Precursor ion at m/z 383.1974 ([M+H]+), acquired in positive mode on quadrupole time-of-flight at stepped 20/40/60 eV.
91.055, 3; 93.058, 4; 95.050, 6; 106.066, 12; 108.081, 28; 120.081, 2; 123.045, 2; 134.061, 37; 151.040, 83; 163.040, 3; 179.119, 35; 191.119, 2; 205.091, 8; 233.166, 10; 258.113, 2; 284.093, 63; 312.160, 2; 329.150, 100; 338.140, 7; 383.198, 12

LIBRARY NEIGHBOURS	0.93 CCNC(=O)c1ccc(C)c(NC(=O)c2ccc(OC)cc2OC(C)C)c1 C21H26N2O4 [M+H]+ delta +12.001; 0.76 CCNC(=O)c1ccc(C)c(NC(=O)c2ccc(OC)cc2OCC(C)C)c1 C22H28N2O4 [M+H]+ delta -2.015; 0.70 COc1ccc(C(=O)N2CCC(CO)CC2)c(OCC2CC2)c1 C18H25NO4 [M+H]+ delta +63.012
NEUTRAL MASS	382.1893
CANDIDATE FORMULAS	C22H26N2O4 (+2.3 ppm), C13H25F3N8S (+6.9 ppm), C19H28ClFN4O (-9.0 ppm); 72 CHNOPSFCl formulas within 10 ppm
FORMULA	C22H26N2O4
PRECURSOR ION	C22H27N2O4+
SMILES	CCNC(=O)c1ccc(C)c(NC(=O)c2ccc(OC)cc2OCC2CC2)c1
NAME	3-[2-(cyclopropylmethoxy)-4-methoxybenzamido]-N-ethyl-4-methylbenzamide
